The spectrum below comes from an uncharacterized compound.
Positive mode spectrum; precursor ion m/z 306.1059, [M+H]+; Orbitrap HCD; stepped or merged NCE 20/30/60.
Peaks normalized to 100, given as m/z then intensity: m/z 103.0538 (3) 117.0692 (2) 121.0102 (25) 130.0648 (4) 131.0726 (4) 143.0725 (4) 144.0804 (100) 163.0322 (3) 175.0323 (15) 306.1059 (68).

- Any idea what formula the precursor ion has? C18H16N3S+
- Assign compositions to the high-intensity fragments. 175.0323 C9H7N2S+; 163.0322 C8H7N2S+; 144.0804 C10H10N+; 143.0725 C10H9N+; 131.0726 C9H9N+; 130.0648 C9H8N+
- Give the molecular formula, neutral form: C18H15N3S
- Double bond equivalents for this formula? 13
- What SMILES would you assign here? Cc1cc2ccccc2n1Cc1nnc(-c2ccccc2)s1
